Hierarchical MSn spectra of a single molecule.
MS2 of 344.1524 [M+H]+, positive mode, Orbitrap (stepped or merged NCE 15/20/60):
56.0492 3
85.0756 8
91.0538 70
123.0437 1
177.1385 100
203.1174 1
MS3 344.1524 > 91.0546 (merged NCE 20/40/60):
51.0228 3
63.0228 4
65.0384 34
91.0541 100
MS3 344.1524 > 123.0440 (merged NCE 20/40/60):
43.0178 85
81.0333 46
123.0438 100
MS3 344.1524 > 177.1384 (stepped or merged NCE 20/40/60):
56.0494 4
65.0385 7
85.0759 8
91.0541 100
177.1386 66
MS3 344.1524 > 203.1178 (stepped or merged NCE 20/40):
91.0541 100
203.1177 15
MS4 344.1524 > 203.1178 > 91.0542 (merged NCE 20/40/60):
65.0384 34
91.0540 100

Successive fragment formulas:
C19H23ClN3O+ -(C12H16ClN3O)-> C7H7+
C19H23ClN3O+ -(C8H6ClNO)-> C11H17N2+
C19H23ClN3O+ -(C7H8ClN)-> C12H15N2O+ -(C5H8N2O)-> C7H7+
1. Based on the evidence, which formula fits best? C19H22ClN3O
2. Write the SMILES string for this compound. O=C(NCc1ccc(Cl)cc1)N1CCN(Cc2ccccc2)CC1
